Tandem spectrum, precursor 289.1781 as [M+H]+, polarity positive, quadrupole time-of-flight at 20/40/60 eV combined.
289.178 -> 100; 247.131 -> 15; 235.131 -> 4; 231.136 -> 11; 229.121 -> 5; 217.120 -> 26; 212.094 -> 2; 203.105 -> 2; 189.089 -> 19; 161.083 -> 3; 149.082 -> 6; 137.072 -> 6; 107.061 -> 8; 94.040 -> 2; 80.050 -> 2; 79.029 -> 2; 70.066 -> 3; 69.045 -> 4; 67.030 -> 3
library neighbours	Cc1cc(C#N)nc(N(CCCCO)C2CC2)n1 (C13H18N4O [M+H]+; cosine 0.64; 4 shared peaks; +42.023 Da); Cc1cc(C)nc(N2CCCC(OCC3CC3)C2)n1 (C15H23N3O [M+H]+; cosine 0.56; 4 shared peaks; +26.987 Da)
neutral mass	288.1699
formula	C14H20N6O
precursor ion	C14H21N6O+
fragments	247.131 C11H15N6O+, 217.120 C10H13N6+, 189.089 C8H9N6+
smiles	Nc1nc(N2CCC(C)OC(C)C2)cc(-n2cccn2)n1
